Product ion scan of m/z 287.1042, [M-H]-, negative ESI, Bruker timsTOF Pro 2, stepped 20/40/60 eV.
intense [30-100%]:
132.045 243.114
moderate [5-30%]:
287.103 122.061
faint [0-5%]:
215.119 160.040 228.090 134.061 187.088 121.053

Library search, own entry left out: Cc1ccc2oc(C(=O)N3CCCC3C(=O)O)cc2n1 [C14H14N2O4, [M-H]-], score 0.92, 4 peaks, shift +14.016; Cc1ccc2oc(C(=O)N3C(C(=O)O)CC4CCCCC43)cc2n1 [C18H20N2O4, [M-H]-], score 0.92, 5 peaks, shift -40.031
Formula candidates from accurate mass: C10H19F3N2O2S (-1.6 ppm), C15H16N2O4 (+1.6 ppm), C10H17ClN6O2 (+4.6 ppm), C9H18F2N2O6 (-6.3 ppm), C16H17FN2S (+6.3 ppm); 38 CHNOPSFCl formulas within 10 ppm
Based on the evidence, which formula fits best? C15H16N2O4
Give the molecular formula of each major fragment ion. 243.114 C14H15N2O2-, 228.090 C13H12N2O2-, 215.119 C13H15N2O-, 160.040 C9H6NO2-, 132.045 C8H6NO-, 122.061 C7H8NO-
Best-matching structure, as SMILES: Cc1ccc2oc(C(=O)N3CCCCC3C(=O)O)cc2n1
